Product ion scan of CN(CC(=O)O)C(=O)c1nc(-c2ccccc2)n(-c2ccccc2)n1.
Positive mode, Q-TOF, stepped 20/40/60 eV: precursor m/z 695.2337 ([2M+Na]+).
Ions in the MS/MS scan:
244.085 / 234 | 288.075 / 62 | 359.112 / 1000 | 695.234 / 25
